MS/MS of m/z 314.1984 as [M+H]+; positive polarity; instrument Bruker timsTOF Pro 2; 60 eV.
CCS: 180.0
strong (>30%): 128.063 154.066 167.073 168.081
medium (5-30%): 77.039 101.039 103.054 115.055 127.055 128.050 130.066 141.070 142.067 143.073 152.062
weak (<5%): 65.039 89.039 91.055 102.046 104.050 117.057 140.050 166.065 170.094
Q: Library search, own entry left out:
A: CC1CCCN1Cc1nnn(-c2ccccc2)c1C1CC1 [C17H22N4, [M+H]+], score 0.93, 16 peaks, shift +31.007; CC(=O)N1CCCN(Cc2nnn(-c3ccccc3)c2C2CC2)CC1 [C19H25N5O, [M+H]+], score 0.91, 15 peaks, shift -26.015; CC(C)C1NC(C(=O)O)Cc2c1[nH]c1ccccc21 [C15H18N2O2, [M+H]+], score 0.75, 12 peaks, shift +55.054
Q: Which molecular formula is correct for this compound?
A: C17H23N5O
Q: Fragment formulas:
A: 77.039 C6H5+
Q: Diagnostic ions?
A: 77.039 = phenyl
Q: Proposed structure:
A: CNC(=O)CC(C)NCc1nnn(-c2ccccc2)c1C1CC1
Q: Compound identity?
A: 3-{[(5-cyclopropyl-1-phenyl-1H-1,2,3-triazol-4-yl)methyl]amino}-N-methylbutanamide
